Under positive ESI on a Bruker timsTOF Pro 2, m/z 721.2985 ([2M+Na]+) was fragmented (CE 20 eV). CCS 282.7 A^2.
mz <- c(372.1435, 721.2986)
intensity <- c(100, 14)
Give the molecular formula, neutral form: C19H19N5O2.
